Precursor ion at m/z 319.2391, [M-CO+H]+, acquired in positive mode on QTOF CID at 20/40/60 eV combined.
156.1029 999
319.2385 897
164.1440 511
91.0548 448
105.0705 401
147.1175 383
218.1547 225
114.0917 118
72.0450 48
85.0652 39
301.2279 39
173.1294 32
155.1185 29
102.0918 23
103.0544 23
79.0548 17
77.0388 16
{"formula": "C20H30N2O3", "fragments": "164.1440 C11H18N+, 156.1029 C8H14NO2+, 147.1175 C11H15+, 105.0705 C8H9+, 91.0548 C7H7+", "rdbe": "7", "groups": "amide, methoxy, benzene ring, pyrrolidine", "smiles": "CCCC(=O)N1CCCC1C(=O)NCC(C)(C)c1ccc(OC)cc1"}
